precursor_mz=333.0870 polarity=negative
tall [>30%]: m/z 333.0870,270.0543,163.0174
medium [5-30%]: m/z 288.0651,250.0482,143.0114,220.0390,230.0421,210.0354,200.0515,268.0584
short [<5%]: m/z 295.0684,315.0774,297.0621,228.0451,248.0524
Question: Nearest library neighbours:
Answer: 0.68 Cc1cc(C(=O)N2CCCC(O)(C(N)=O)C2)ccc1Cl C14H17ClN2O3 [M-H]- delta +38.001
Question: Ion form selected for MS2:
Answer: [M-H]-
Question: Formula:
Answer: C14H14F4N2O3
Question: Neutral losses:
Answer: CH3NO (formamide (or NH3 + CO)) to 288.0651
Question: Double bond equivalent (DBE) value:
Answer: 7
Question: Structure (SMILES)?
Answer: NC(=O)C1(O)CCCN(C(=O)c2cc(F)cc(C(F)(F)F)c2)C1
Question: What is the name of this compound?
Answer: 1-[3-fluoro-5-(trifluoromethyl)benzoyl]-3-hydroxypiperidine-3-carboxamide
Question: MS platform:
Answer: Bruker timsTOF Pro 2
Question: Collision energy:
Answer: 20/40/60 eV combined
Question: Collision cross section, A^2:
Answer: 168.6
